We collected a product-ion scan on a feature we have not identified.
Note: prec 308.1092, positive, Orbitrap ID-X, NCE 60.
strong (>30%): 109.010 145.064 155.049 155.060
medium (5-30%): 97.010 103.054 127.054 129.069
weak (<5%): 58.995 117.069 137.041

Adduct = [M+H]+
Formula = C19H17NOS
Smiles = O=C(NCC1(c2cccs2)CC1)c1cccc2ccccc12
